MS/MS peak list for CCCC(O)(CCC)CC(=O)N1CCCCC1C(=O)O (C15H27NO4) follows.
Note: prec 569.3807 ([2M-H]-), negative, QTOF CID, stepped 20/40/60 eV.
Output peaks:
# M/Z rel_int
126.0923 4
128.0722 67
170.0818 15
284.1880 100
